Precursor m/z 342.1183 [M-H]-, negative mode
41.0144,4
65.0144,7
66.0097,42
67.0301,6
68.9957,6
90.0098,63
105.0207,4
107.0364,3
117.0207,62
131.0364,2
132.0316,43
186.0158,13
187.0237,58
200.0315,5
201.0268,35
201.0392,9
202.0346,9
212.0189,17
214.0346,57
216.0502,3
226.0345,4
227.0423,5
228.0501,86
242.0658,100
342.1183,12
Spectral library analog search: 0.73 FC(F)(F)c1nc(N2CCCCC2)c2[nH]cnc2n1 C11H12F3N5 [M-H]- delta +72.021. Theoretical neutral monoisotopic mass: 343.1256. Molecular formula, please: C14H16F3N5O2. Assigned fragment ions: 242.0658 C9H7F3N5-; 228.0501 C8H5F3N5-; 117.0207 C5HN4-. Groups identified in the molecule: morpholine; imidazole; pyrimidine; trifluoromethyl. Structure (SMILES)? FC(F)(F)c1nc(N2CCOC3(CCCOC3)C2)c2[nH]cnc2n1. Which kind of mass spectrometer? Orbitrap ID-X, MSn scans merged into one pseudo-MS2. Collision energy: merged NCE 20/40/60.
